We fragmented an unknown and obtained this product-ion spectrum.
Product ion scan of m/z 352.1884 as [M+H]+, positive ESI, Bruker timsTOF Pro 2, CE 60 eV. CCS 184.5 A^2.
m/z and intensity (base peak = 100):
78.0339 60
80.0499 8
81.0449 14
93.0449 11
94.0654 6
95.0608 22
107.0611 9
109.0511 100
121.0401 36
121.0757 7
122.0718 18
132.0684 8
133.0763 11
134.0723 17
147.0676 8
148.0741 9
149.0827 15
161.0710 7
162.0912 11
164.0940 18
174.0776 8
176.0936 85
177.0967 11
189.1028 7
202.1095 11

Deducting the [M+H]+ adduct from the precursor gives 352.1884 - 1.0073 = 351.1811 Da.
Taking C18H21N7O from the 43 candidates at 10 ppm (+1.0 ppm error, RDBE 12).
With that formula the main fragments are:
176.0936 C8H10N5+, loss of C10H12N2O
164.0940 C7H10N5+, loss of C11H12N2O
149.0827 C7H9N4+, loss of C11H13N3O
121.0401 C6H5N2O+, loss of C12H17N5
95.0608 C5H7N2+, loss of C13H15N5O
93.0449 C5H5N2+, loss of C13H17N5O
78.0339 C5H4N+, loss of C13H18N6O
Rough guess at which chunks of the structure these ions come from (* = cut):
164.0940 *N(*)c1c(C)c(C)nc2ncnn12
149.0827 *c1c(C)c(C)nc2ncnn12
121.0401 *C(=O)Nc1cccnc1
95.0608 *Nc1cccnc1
With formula C18H21N7O, the structure that explains the spectrum is c1ccc(NC(=O)C2CCN(c3c(C)c(C)nc4ncnn34)CC2)cn1.
